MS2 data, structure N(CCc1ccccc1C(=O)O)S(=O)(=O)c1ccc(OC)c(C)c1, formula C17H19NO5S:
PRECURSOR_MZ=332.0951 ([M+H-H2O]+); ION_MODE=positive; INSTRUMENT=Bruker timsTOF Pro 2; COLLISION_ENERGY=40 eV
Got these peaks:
1) peak 185.028 / 0.13
2) peak 137.061 / 0.20
3) peak 121.065 / 0.62
4) peak 106.042 / 0.12
5) peak 105.034 / 0.04
6) peak 93.069 / 0.04
7) peak 91.055 / 1.00
8) peak 79.056 / 0.03
9) peak 77.039 / 0.27
10) peak 65.040 / 0.03
